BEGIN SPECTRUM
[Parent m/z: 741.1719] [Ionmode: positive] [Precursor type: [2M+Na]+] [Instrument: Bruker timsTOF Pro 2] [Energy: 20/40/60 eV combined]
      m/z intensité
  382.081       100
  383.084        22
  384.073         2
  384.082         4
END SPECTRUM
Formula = C15H16F3N3O2S
